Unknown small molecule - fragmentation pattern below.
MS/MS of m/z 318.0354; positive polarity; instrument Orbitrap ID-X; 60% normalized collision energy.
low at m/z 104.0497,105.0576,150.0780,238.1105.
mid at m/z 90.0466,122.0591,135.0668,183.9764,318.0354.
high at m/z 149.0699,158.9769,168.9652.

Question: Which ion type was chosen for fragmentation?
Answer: [M+H]+
Question: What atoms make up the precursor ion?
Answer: C13H13BrN5+
Question: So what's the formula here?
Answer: C13H12BrN5
Question: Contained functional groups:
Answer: aniline nitrogen, benzene ring, aryl bromide
Question: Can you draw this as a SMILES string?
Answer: Cc1nnc2ccc(NCc3ccc(Br)cc3)nn12
